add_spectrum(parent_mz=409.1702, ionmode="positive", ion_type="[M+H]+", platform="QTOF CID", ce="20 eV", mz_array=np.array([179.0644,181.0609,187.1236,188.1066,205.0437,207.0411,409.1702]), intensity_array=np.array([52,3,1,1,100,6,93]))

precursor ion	C22H25N4O2S+
formula	C22H24N4O2S
groups	amide; benzene ring; piperidine; thiazole
smiles	Cc1nc(-c2cc(C(=O)NC3CCN(C(=O)c4ccccc4)CC3)n(C)c2)cs1
